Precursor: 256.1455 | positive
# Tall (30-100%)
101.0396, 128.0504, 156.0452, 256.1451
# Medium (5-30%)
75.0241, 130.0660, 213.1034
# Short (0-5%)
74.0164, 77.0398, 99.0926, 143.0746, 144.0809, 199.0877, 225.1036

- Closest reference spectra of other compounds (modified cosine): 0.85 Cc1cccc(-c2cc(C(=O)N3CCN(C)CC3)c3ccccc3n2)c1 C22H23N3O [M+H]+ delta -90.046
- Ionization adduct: [M+H]+
- Determine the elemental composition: C15H17N3O
- Fragmentation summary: 213.1034 C13H13N2O+, 156.0452 C10H6NO+, 130.0660 C9H8N+, 128.0504 C9H6N+, 77.0398 C6H5+
- Indicative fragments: 77.0398 = phenyl
- Candidate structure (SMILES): CN1CCN(C(=O)c2ccnc3ccccc23)CC1
- Library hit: 4-(4-methylpiperazine-1-carbonyl)quinoline
- Instrument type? Bruker timsTOF Pro 2
- Collision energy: 20/40/60 eV combined
- CCS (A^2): 165.8
